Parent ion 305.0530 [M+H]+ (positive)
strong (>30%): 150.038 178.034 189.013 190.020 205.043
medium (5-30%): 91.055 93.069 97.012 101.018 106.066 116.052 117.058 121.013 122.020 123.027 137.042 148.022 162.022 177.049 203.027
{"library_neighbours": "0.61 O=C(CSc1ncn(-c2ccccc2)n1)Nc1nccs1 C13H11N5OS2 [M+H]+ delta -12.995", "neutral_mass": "304.0453", "formula": "C13H12N4OS2", "fragments": "205.043 C10H9N2OS+; 190.020 C9H6N2OS+; 189.013 C9H5N2OS+; 150.038 C8H8NS+; 101.018 C3H5N2S+", "smiles": "Cc1cc(C)c2nc(NC(=O)c3snnc3C)sc2c1", "instrument": "Bruker timsTOF Pro 2", "collision_energy": "60 eV", "ccs": "170.1"}
